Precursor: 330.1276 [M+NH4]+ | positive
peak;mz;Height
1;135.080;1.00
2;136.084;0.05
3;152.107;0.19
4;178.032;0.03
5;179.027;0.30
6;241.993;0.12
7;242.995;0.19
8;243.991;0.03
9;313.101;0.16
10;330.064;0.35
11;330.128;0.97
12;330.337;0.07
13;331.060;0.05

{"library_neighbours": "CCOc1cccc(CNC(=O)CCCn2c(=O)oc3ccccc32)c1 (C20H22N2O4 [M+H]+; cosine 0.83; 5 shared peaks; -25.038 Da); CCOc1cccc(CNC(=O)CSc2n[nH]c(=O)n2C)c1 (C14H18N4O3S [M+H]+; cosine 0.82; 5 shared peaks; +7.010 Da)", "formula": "C17H16N2O2S", "groups": "urea, benzene ring, furan, thiophene", "smiles": "Cc1ccccc1NC(=O)NCc1ccc(-c2cccs2)o1", "instrument": "Orbitrap ID-X", "collision_energy": "NCE 20%"}
